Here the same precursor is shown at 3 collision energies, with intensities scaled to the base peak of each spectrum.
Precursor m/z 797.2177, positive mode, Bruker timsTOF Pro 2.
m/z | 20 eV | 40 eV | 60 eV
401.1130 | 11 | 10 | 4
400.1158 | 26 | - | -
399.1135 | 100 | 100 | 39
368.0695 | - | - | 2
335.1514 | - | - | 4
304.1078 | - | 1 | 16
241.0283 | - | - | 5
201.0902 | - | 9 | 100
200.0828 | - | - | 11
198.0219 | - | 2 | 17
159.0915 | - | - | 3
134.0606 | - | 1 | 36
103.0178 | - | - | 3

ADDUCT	[2M+H]+
FRAGMENTS	200.0828 C11H10N3O+, 198.0219 C8H8NO3S+, 134.0606 C8H8NO+
FORMULA	C19H18N4O4S
SMILES	CNC(=O)c1ccc(S(=O)(=O)Nc2nnc(-c3ccc4c(c3)CCC4)o2)cc1
